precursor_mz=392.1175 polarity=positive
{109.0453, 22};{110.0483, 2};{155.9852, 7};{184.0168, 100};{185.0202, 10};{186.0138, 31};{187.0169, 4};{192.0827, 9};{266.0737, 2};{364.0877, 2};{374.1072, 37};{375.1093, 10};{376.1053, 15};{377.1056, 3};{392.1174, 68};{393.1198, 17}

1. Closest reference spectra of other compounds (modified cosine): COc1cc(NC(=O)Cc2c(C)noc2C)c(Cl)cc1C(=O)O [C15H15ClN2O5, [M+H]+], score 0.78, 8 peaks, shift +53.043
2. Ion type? [M+H]+
3. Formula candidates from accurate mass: C18H11F2N9 (-0.8 ppm), C19H19ClFN3O3 (+0.8 ppm), C13H24Cl2FN3O5 (+6.4 ppm), C9H23ClFN9OS2 (-9.5 ppm); 140 CHNOPSFCl formulas within 10 ppm
4. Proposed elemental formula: C19H19ClFN3O3
5. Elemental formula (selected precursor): C19H20ClFN3O3+
6. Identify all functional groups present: amide; lactam; benzene ring; pyridine; aryl fluoride; aryl chloride
7. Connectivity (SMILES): n1cc(C(=O)NC2CCN(Cc3ccc(F)cc3)C2=O)cc(Cl)c1OCC
8. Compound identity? 5-chloro-6-ethoxy-N-{1-[(4-fluorophenyl)methyl]-2-oxopyrrolidin-3-yl}pyridine-3-carboxamide
9. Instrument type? Bruker timsTOF Pro 2
10. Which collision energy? 20 eV
11. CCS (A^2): 198.9
